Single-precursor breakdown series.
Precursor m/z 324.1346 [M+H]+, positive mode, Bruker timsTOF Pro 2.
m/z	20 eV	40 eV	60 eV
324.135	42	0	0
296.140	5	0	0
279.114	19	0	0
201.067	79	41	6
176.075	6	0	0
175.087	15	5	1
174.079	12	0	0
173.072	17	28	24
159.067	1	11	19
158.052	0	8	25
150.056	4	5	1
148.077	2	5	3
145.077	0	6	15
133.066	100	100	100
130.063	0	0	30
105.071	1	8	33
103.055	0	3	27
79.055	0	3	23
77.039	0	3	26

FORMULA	C18H17N3O3
SMILES	c1cc2c(cc1Cc1noc(-c3noc4c3CCCC4)n1)CCO2
